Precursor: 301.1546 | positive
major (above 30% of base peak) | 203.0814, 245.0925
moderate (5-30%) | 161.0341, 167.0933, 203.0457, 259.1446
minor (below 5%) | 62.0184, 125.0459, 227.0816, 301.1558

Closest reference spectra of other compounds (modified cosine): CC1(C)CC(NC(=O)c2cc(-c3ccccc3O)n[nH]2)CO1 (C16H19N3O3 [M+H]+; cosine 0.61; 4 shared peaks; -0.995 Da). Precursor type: [M+H]+. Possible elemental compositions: C9H22ClFN6O2 (-1.2 ppm), C13H24F3O2P (+2.4 ppm), C12H21ClN6O (+2.6 ppm); 16 CHNOPSFCl formulas within 5 ppm. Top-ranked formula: C12H21ClN6O. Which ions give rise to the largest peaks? 259.1446 C10H20ClN6+; 245.0925 C8H14ClN6O+; 203.0814 C6H12ClN6+; 203.0457 C5H8ClN6O+. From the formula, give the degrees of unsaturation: 5. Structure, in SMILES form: CCCCN(NC(C)=O)c1nc(Cl)nc(NC(C)C)n1. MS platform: Orbitrap ID-X. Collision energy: 30% (normalized).
